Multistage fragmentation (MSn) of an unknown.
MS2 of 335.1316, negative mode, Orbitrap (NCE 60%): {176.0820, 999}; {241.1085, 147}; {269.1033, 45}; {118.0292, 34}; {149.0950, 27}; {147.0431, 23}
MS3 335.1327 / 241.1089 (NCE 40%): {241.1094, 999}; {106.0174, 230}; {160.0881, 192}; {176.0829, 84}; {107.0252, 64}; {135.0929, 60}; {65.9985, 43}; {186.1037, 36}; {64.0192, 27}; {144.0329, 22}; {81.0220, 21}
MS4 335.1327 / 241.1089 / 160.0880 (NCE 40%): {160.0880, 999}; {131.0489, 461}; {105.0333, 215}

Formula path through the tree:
C16H17F2N4O2-, minus C3H4F2O gives C13H13N4O-, minus C4H3NO gives C9H10N3-
Adduct	[M-H]-
Formula	C16H18F2N4O2
Smiles	O=C(Nc1cc(C2CCCC2)[nH]n1)c1ccc(OCC(F)F)nc1
